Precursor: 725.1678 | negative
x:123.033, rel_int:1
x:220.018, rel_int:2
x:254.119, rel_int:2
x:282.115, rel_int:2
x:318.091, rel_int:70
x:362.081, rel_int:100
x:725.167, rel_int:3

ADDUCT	[2M-H]-
FORMULA	C18H18ClNO5
FRAGMENTS	362.081 C18H17ClNO5-, 318.091 C17H17ClNO3-
SMILES	O=C(O)c1ccc(C(=O)NCC2(c3ccccc3Cl)CCOCC2)o1
INSTRUMENT	Bruker timsTOF Pro 2
COLLISION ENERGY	stepped 20/40/60 eV
CCS	256.1
